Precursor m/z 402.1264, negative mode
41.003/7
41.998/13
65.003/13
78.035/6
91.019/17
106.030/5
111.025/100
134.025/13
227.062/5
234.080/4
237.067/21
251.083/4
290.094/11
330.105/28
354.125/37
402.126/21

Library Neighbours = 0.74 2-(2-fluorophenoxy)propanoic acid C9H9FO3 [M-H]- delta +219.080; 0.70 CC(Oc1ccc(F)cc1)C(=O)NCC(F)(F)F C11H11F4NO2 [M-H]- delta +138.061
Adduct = [M-H]-
Candidate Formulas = C23H18FN3O3 (+1.1 ppm), C16H26N3O5PS (+1.5 ppm), C15H17N9O5 (-3.9 ppm); 74 CHNOPSFCl formulas within 5 ppm
Formula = C23H18FN3O3
Diagnostic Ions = 41.998 = cyanate
Rdbe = 16
Smiles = CC(Oc1ccccc1F)C(=O)Nc1ccc(-c2nc(-c3ccccc3)no2)cc1
Instrument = Orbitrap ID-X, MSn scans merged into one pseudo-MS2
Collision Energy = NCE 20/30/40/60 merged
